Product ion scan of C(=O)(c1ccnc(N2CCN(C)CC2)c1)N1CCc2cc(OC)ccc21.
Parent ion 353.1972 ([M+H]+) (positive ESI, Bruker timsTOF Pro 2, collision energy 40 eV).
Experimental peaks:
322.155|7 = C19H20N3O2+ / 296.140|100 = C17H18N3O2+ / 149.084|5 / 149.071|6 = C8H9N2O+
148.076|4 = C9H10NO+ / 148.064|3 = C8H8N2O+ / 147.056|4 = C8H7N2O+ / 146.085|9 = C9H10N2+
120.069|80 = C7H8N2+ / 119.061|4 = C7H7N2+
